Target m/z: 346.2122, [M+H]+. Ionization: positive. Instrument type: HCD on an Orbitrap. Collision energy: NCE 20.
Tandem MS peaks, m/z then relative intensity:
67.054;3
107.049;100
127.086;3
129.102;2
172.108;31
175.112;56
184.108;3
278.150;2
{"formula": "C19H27N3O3", "smiles": "CC1CN(C(=O)NCc2ccccc2OC2CCCC2)CC(=O)N1C"}
